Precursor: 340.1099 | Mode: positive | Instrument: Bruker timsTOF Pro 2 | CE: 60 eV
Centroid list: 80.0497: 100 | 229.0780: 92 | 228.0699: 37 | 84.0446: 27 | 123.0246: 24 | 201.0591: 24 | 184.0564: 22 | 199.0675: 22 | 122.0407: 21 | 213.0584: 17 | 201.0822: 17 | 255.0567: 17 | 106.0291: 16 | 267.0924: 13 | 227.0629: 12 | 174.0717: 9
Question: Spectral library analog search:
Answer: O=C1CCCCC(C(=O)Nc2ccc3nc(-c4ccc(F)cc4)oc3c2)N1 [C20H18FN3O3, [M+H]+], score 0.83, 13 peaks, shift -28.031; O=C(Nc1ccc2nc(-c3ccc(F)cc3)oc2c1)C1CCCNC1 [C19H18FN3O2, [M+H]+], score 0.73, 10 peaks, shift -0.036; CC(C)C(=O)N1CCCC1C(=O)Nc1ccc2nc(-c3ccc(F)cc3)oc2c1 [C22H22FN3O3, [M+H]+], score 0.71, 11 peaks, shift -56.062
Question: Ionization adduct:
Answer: [M+H]+
Question: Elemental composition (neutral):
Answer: C18H14FN3O3
Question: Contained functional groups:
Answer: amide; lactam; benzene ring; aryl fluoride
Question: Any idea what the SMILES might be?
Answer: O=C1CCC(C(=O)Nc2ccc3nc(-c4ccc(F)cc4)oc3c2)N1
Question: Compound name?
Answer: N-[2-(4-fluorophenyl)-1,3-benzoxazol-6-yl]-5-oxopyrrolidine-2-carboxamide
